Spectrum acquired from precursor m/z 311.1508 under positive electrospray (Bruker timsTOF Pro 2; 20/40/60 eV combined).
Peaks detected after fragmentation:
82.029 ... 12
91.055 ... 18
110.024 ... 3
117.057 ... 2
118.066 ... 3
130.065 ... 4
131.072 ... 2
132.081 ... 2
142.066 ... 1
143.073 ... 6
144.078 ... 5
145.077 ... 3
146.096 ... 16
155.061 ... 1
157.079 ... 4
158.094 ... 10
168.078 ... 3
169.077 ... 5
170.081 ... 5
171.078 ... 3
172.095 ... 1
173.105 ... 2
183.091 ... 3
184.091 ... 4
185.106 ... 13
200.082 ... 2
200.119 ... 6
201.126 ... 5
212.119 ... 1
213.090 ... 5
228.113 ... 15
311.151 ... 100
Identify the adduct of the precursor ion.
[M+H]+
What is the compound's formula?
C17H18N4O2
Output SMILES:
CCc1c(NC(=O)c2cc(C)no2)cnn1-c1cccc(C)c1
